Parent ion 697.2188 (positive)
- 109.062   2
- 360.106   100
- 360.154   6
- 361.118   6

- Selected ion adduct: [2M+Na]+
- MolecularFormula: C15H14F3N5O
- Report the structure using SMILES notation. n1cc(C(F)(F)F)ccc1C(=O)N1CCCC1c1ccc(N)nn1
- Instrument: Bruker timsTOF Pro 2
- Collision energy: 20/40/60 eV combined
